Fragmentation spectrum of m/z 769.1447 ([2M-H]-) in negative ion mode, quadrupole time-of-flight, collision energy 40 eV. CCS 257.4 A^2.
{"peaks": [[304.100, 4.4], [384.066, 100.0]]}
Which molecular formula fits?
C17H20ClNO5S
